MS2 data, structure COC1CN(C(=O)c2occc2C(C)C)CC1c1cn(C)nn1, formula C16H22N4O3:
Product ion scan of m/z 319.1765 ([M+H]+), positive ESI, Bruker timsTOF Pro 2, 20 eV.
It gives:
108.0815	3	C7H10N+
110.0720	5	C5H8N3+
110.0973	2	C7H12N+
126.0920	5	C7H12NO+
137.0605	37	C8H9O2+
138.0920	11	C8H12NO+
149.0721	3	C8H9N2O+
166.0749	2
181.1001	4
209.1038	100	C9H13N4O2+
244.1208	2
259.1444	3
319.1770	48	C16H23N4O3+
